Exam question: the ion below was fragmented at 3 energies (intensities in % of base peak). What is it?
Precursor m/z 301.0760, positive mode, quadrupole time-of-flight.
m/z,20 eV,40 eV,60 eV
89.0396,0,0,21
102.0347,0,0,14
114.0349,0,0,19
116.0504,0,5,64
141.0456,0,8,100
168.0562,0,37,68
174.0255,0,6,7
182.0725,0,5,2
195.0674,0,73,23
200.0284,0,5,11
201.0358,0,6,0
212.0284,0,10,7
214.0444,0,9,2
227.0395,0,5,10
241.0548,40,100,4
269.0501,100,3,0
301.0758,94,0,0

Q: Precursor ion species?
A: [M+H]+
Q: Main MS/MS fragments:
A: 269.0501 C13H9N4OS+, 241.0548 C12H9N4S+, 227.0395 C11H7N4S+, 212.0284 C11H6N3S+, 195.0674 C11H7N4+
Q: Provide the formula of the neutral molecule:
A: C14H12N4O2S
Q: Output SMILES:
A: COC(=O)CSc1ncnc2c1cnn2-c1ccccc1
Q: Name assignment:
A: methyl 2-({1-phenyl-1H-pyrazolo[3,4-d]pyrimidin-4-yl}sulfanyl)acetate
